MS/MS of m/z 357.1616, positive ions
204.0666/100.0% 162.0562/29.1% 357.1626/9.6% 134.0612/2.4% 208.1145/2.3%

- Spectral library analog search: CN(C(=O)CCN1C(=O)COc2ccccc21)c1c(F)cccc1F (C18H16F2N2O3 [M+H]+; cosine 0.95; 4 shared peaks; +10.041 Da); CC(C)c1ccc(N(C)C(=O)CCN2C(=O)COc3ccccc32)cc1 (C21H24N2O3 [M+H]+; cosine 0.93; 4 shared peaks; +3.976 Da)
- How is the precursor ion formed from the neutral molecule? [M+H]+
- MolecularFormula: C20H21FN2O3
- Assign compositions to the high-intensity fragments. 204.0666 C11H10NO3+
- Putative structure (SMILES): CC(C)N(C(=O)CCN1C(=O)COc2ccccc21)c1ccc(F)cc1
- Which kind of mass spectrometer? Bruker timsTOF Pro 2
- Collision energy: 20 eV
- CCS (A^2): 183.9
